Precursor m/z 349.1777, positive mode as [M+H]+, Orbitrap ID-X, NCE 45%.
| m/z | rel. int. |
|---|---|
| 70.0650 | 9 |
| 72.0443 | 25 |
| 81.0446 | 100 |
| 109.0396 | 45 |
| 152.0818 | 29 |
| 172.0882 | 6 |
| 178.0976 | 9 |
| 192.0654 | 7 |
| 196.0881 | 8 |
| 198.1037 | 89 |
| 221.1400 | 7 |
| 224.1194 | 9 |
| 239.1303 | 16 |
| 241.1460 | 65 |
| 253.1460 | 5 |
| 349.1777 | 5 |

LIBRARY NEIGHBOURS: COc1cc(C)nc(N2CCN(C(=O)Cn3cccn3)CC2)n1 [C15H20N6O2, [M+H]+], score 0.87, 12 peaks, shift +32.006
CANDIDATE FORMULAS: C17H29ClO5 (+0.2 ppm), C16H29FN2OS2 (-0.3 ppm), C16H21FN6O2 (-1.7 ppm), C10H26ClFN6O4 (+4.6 ppm); 28 CHNOPSFCl formulas within 5 ppm
FORMULA: C16H21FN6O2
FRAGMENTS: 221.1400 C11H17N4O+; 81.0446 C4H5N2+; 72.0443 C3H6NO+; 70.0650 C4H8N+
SMILES: CC(C)c1nc(N2CCN(C(=O)Cn3cccn3)CC2)[nH]c(=O)c1F
